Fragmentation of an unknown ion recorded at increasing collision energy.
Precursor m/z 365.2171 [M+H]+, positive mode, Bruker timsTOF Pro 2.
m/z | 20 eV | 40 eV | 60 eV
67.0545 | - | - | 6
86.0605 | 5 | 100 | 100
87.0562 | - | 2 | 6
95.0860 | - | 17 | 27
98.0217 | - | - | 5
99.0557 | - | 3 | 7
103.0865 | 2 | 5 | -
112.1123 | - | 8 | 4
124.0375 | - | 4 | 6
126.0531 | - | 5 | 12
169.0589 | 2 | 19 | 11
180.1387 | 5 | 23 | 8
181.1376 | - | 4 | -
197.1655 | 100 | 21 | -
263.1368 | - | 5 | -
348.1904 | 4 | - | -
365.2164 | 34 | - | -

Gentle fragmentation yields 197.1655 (C11H21N2O+) as the main ion, while stronger fragmentation makes 86.0605 (C4H8NO+) the main ion.
FORMULA	C16H27F3N4O2
SMILES	CC(=O)N1CCN(C(=O)NC(CCN)C(F)(F)F)CC12CCCCC2
